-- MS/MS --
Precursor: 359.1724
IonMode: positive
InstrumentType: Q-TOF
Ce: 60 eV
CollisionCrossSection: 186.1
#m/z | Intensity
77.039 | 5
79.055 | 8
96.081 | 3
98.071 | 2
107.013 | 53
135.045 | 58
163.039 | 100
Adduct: [M+H]+
Neutral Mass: 358.1641
Formula: C18H22N4O4
Fragments: 163.039 C9H7O3+, 135.045 C8H7O2+, 107.013 C6H3O2+
Smiles: Cn1cnnc1CC1(O)CCCN(C(=O)c2ccc3c(c2)OCCO3)C1
Name: 1-(2,3-dihydro-1,4-benzodioxine-6-carbonyl)-3-[(4-methyl-4H-1,2,4-triazol-3-yl)methyl]piperidin-3-ol
